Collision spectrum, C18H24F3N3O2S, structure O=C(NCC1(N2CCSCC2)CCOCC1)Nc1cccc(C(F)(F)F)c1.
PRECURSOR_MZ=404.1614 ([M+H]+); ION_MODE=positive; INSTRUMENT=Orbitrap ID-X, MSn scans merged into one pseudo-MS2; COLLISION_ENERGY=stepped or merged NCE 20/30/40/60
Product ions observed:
strong (>30%): 84.081 97.065 104.053 271.105 301.116 404.161
medium (5-30%): 42.034 43.018 44.049 67.054 69.070 76.021 79.054 96.080 114.091 205.058
